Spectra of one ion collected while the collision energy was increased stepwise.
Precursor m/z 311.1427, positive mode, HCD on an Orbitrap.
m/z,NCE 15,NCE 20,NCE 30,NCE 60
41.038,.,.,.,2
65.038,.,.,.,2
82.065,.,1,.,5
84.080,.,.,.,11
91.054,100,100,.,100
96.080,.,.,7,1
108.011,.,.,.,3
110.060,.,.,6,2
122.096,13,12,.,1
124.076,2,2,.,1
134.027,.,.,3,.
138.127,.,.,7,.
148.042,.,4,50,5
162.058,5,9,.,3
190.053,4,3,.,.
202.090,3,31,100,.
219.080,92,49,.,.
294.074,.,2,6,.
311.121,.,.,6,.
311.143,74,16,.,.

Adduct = [M+H]+
Formula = C15H22N2O3S
Smiles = CN(Cc1ccccc1)C(=O)C1CCN(S(C)(=O)=O)CC1
